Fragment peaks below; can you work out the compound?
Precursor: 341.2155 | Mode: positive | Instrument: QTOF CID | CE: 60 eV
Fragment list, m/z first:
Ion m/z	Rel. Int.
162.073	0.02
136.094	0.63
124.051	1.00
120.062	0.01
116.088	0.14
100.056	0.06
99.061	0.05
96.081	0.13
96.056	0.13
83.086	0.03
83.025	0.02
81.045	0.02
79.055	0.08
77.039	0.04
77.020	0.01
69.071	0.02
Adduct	[M+H]+
Formula	C17H26F2N4O
Smiles	Cc1cc(NC(=O)N2CCC(C(F)F)CC2)nn1C1CCCCC1
Name	N-(1-cyclohexyl-5-methyl-1H-pyrazol-3-yl)-4-(difluoromethyl)piperidine-1-carboxamide
